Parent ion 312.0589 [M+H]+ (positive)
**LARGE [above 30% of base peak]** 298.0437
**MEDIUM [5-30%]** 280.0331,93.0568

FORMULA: C13H8F3N3O3
FRAGMENTS: 298.0437 C12H7F3N3O3+, 280.0331 C12H5F3N3O2+
NEUTRAL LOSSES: CH4O (methanol) to 280.0331
SMILES: COC(=O)c1cnn2c(C(F)(F)F)cc(-c3ccco3)nc12
INSTRUMENT: Orbitrap ID-X
COLLISION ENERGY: 30% (normalized)
